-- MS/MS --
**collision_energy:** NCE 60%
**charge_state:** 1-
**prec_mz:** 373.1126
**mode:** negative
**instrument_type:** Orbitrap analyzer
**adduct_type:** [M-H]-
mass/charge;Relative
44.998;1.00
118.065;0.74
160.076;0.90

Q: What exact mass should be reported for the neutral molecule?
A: 374.1197
Q: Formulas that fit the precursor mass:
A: C20H20ClFN2O2 (+0.4 ppm), C15H17F3N4O4 (-0.8 ppm), C19H20FN2O3P (+0.9 ppm), C15H20ClF5N2O (+3.9 ppm); 60 CHNOPSFCl formulas within 5 ppm
Q: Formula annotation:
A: C20H20ClFN2O2
Q: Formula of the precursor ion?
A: C20H19ClFN2O2-
Q: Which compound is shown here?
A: N-[(3-CHLORO-4-FLUOROPHENYL)METHYL]-1-(4-ACETAMIDOPHENYL)CYCLOBUTANE-1-CARBOXAMIDE
Q: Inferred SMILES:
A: CC(=O)Nc1ccc(C2(C(=O)NCc3ccc(F)c(Cl)c3)CCC2)cc1
